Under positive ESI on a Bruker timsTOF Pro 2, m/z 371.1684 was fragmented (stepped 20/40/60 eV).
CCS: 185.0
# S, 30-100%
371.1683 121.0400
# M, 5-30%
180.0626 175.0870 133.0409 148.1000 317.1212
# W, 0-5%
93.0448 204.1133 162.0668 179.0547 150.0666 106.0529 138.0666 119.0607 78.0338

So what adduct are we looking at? [M+H]+
Monoisotopic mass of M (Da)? 370.1605
Formula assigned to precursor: C20H21F2N4O+
Key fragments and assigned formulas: 180.0626 C10H8F2N+; 175.0870 C10H11N2O+; 121.0400 C6H5N2O+
Any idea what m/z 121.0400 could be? C6H5N2O+
How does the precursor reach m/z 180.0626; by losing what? C10H13N3O
What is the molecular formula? C20H20F2N4O
Degrees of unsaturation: 12
Identify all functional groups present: amide, aniline nitrogen, benzene ring, pyridine, indole, aryl fluoride
Which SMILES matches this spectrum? O=C(NCCc1c[nH]c2cc(F)cc(F)c12)c1ccc(NCC2CC2)nc1
